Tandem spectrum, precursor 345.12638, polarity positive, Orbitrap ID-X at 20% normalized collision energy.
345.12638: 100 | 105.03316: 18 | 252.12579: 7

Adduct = [M+H]+
Candidate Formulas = C18H20N2O3S (-1.0 ppm), C14H24F3O2PS (+1.3 ppm), C12H21N6O2PS (+2.0 ppm), C14H23ClF2O5 (-3.2 ppm); 39 CHNOPSFCl formulas within 5 ppm
Formula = C18H20N2O3S
Fragments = 252.12579 C16H16N2O+; 105.03316 C7H5O+
Diagnostic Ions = 105.03316 = benzoyl
Smiles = c1(NS(=O)(=O)CC)ccc2c(c1)CN(C(=O)c1ccccc1)CC2
